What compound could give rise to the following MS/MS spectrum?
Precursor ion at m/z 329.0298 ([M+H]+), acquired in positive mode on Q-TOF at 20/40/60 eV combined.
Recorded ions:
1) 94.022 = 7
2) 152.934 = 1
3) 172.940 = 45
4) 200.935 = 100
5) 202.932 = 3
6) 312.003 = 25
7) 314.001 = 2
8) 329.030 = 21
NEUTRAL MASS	328.0223
PRECURSOR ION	C13H15BrFN2O2+
NEUTRAL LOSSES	H3N (ammonia) to 312.003
FORMULA	C13H14BrFN2O2
RDBE	7
GROUPS	amide; benzene ring; pyrrolidine; aryl fluoride; aryl bromide
SMILES	CC1CN(C(=O)c2ccc(F)c(Br)c2)CC1C(N)=O
NAME	(3S,4S)-1-(3-bromo-4-fluorobenzoyl)-4-methylpyrrolidine-3-carboxamide
